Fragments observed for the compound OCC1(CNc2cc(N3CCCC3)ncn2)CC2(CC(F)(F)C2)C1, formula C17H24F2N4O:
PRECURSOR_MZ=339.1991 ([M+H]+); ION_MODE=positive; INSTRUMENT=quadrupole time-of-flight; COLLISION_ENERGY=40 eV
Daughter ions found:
major (above 30% of base peak): m/z 165.1140,339.2000
moderate (5-30%): m/z 93.0704,117.0704,121.0769,138.1032,163.0986,177.1140,235.1560,257.1767,275.1876,321.1893
minor (below 5%): m/z 109.0457,137.0769
CCS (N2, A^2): 186.9
